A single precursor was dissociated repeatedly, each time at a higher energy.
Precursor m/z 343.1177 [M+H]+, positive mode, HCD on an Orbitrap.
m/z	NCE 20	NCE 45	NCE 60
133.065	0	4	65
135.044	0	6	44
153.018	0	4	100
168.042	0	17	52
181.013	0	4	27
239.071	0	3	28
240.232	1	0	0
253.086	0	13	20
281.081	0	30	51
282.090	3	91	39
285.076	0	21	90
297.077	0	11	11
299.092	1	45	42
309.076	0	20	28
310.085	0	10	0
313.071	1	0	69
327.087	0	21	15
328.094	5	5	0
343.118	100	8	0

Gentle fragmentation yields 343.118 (C19H19O6+) as the main ion, while stronger fragmentation makes 153.018 (C7H5O4+) the main ion.
1. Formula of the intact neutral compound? C19H18O6
2. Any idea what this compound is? Scutellarein tetramethyl ether
3. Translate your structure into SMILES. COc1ccc(-c2cc(=O)c3c(OC)c(OC)c(OC)cc3o2)cc1
